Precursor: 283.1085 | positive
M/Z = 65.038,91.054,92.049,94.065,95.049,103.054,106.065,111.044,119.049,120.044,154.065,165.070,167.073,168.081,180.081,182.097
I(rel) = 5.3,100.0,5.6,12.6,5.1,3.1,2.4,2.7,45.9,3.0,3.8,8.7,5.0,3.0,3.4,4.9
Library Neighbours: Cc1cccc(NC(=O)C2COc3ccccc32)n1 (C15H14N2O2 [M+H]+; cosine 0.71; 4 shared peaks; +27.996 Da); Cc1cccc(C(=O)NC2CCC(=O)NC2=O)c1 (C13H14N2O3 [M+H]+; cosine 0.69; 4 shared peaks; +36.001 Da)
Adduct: [M+H]+
Formula: C16H14N2O3
Precursor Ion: C16H15N2O3+
Fragments: 119.049 C8H7O+; 94.065 C6H8N+; 91.054 C7H7+
Smiles: C1Oc2ccccc2C1C(=O)Nc1cccc(C(N)=O)c1
Instrument: Orbitrap ID-X
Collision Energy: NCE 60
